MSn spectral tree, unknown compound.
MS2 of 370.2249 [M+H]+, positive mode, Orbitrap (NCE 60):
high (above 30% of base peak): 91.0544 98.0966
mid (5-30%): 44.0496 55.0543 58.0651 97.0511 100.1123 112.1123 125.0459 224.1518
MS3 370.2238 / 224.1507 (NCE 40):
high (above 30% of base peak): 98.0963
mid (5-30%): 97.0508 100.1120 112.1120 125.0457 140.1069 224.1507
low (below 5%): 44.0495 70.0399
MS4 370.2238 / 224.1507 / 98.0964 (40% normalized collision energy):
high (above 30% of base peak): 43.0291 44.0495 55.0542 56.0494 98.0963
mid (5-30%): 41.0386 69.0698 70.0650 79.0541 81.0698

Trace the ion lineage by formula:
C20H28N5O2+, minus C10H10O gives C10H18N5O+, minus C4H6N4O gives C6H12N+
Question: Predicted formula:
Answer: C20H27N5O2
Question: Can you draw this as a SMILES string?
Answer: CCC(C(=O)Nc1ncn(CC(=O)N2CCCCCC2)n1)c1ccccc1
